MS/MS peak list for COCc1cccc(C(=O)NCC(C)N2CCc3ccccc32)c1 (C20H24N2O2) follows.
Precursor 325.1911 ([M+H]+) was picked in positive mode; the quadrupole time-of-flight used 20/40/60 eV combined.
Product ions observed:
77.0389=4 (C6H5+)
89.0391=40 (C7H5+)
91.0549=9 (C7H7+)
119.0499=8 (C8H7O+)
121.0656=17 (C8H9O+)
149.0607=87 (C9H9O2+)
206.1183=100 (C12H16NO2+)
325.1915=14 (C20H25N2O2+)
